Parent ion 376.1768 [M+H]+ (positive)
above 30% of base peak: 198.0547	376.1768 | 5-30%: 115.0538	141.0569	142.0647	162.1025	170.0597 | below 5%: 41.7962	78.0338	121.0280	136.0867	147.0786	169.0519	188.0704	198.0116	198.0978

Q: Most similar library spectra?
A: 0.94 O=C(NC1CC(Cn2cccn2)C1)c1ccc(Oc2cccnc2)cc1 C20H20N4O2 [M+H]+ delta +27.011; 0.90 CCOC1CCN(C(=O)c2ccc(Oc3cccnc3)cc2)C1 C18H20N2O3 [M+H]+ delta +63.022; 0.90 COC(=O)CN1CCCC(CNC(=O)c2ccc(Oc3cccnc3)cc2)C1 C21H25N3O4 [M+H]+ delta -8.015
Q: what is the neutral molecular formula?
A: C21H21N5O2
Q: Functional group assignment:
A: amide; benzene ring; pyridine; piperidine; pyrimidine
Q: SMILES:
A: Nc1nccc(C2CCCN(C(=O)c3ccc(Oc4cccnc4)cc3)C2)n1
Q: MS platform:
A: Orbitrap ID-X
Q: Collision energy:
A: merged NCE 20/30/60
